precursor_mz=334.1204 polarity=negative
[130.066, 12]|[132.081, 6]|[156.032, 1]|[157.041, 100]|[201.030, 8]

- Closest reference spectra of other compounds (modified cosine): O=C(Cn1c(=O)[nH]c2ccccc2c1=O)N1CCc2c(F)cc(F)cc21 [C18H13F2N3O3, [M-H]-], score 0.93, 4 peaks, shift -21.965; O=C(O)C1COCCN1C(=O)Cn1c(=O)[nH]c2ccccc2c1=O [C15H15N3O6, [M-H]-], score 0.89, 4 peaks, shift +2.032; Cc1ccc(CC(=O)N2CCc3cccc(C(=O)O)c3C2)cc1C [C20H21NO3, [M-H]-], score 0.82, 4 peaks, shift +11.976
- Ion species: [M-H]-
- Candidate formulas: C19H17N3O3 (+2.0 ppm), C11H18F5N3O3 (+2.5 ppm), C12H14FN9O2 (+6.6 ppm), C13H22ClN3O5 (+8.6 ppm); 59 CHNOPSFCl formulas within 10 ppm
- Predicted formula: C19H17N3O3
- Precursor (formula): C19H16N3O3-
- Label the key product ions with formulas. 201.030 C10H5N2O3-, 157.041 C9H5N2O-, 130.066 C9H8N-
- Resolved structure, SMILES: c1(=O)[nH]c2ccccc2c(=O)n1CC(=O)N1CCc2c(C)cccc21
- MS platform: Bruker timsTOF Pro 2
- Which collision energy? 40 eV
- CCS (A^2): 191.1
